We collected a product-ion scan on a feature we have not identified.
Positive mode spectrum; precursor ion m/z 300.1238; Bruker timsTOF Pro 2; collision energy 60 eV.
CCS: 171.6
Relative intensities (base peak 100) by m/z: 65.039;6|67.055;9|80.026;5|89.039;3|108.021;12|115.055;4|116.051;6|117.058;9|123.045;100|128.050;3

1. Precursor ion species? [M+H]+
2. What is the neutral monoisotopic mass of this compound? 299.1158
3. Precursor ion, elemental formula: C17H18NO4+
4. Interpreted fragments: 123.045 C7H7O2+, 117.058 C8H7N+, 116.051 C8H6N+, 108.021 C6H4O2+, 67.055 C5H7+
5. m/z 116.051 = C8H6N+
6. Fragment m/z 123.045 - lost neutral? C10H11NO2
7. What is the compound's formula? C17H17NO4
8. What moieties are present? ester; amide; methoxy; benzene ring; furan
9. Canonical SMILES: CCc1ccc(C(=O)N2CCc3cc(C(=O)OC)ccc32)o1
